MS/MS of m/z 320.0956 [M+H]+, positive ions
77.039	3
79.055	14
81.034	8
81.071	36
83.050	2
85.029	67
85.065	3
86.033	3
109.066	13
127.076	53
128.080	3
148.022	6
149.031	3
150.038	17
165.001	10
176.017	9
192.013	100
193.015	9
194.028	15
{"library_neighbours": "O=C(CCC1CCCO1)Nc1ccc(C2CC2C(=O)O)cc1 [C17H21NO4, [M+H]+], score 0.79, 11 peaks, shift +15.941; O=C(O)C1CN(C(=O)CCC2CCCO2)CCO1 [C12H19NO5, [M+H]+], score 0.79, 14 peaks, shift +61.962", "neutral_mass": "319.0878", "candidate_formulas": "C16H17NO4S (+1.5 ppm), C9H14F5N5S (-2.1 ppm), C11H24Cl2NO3P (+3.9 ppm), C9H17F3N3O4P (-8.0 ppm); 58 CHNOPSFCl formulas within 10 ppm", "formula": "C16H17NO4S", "fragments": "194.028 C9H8NO2S+, 192.013 C9H6NO2S+, 150.038 C8H8NS+, 127.076 C7H11O2+, 109.066 C7H9O+, 85.029 C4H5O2+, 81.071 C6H9+, 79.055 C6H7+", "groups": "carboxylic acid, amide, benzene ring, thiophene", "smiles": "O=C(CCC1CCCO1)Nc1ccc2sc(C(=O)O)cc2c1", "instrument": "Bruker timsTOF Pro 2", "collision_energy": "40 eV", "ccs": "179.9"}
